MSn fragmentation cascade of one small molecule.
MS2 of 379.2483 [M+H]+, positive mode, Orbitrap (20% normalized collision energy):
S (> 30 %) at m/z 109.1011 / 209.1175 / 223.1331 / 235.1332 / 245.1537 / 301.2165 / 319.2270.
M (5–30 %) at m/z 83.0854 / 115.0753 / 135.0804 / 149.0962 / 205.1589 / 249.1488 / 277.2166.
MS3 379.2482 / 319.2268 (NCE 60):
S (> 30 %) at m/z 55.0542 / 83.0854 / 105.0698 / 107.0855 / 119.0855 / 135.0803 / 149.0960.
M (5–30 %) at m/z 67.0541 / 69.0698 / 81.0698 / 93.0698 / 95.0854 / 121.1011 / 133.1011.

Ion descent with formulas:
C22H35O5+, minus C2H4O2 gives C20H31O3+
FORMULA	C22H34O5
CLASS	Lipids and lipid-like molecules > Prenol lipids > Diterpenoids
SMILES	CC(=O)OC1C(=O)C(C)=C(CCC(C)CC(=O)O)C2(C)CCCC(C)(C)C12
